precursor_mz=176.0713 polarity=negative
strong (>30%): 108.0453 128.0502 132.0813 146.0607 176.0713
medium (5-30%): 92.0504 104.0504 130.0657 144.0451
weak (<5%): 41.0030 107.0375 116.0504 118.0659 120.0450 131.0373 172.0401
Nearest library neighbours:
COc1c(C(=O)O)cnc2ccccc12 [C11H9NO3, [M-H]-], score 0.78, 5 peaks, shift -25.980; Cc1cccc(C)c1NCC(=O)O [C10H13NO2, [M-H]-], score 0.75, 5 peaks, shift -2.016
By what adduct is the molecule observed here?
[M-H]-
Monoisotopic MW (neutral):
177.0790
What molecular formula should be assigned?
C10H11NO2
Major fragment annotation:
146.0607 C9H8NO-; 144.0451 C9H6NO-; 132.0813 C9H10N-; 130.0657 C9H8N-; 128.0502 C9H6N-; 108.0453 C6H6NO-; 104.0504 C7H6N-; 92.0504 C6H6N-
Proposed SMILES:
c12c(C(=O)O)ccnc1CCCC2
What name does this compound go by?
5,6,7,8-Tetrahydroquinoline-4-carboxylic acid
MS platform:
Orbitrap ID-X, MSn scans merged into one pseudo-MS2
CE:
merged NCE 20/30/40/60
